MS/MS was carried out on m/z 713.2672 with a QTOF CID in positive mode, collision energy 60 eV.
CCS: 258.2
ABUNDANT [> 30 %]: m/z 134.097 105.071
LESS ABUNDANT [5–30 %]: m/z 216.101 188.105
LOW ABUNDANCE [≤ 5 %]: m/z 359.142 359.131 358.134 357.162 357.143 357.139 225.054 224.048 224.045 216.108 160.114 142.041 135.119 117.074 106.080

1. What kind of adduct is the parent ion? [2M+H]+
2. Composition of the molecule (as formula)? C20H21ClN2O2
3. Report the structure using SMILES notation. c1(Cl)cccc(NC(=O)C2CC(=O)N(CCc3ccccc3)C2)c1C
